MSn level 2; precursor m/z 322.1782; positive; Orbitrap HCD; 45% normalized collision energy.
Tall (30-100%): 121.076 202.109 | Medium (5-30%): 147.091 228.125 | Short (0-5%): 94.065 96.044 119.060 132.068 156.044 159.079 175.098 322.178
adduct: [M+H]+
formula: C17H19N7
groups: pyridine, piperazine, pyrazole, pyrimidine
smiles: Cc1cnn(-c2cc(N3CCN(c4ccccn4)CC3)ncn2)c1
